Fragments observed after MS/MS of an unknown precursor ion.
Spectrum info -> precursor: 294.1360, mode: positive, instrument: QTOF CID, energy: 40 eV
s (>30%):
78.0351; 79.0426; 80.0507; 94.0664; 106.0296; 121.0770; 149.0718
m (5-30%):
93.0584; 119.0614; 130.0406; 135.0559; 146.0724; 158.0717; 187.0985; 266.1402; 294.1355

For [M+H]+ the neutral molecule weighs 294.1360 - 1.0073 = 293.1287.
Considering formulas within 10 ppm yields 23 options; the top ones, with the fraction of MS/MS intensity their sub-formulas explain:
C13H16FN5O2 -0.3 ppm, 100%
C14H20N3O2P -2.0 ppm, 97%
C15H20ClN3O -2.6 ppm, 97%
C16H15N5O +3.6 ppm, 100%
C13H19N5OS -7.9 ppm, 99%
Result: C16H15N5O (+3.6 ppm, RDBE 12). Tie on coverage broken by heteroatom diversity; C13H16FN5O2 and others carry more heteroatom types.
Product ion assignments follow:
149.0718 C8H9N2O+, loss of C8H7N3
121.0770 C7H9N2+, loss of C9H7N3O
106.0296 C6H4NO+, loss of C10H12N4
80.0507 C5H6N+, loss of C11H10N4O
78.0351 C5H4N+, loss of C11H12N4O
Structural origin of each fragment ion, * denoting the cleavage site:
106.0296 *C(=O)c1ccncc1
80.0507 *c1ccncc1
78.0351 *c1ccncc1
Spectrum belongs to 5-[4-(pyridine-4-carbonyl)piperazin-1-yl]pyridine-2-carbonitrile (C16H15N5O); structure given as N#Cc1ccc(N2CCN(C(=O)c3ccncc3)CC2)cn1.
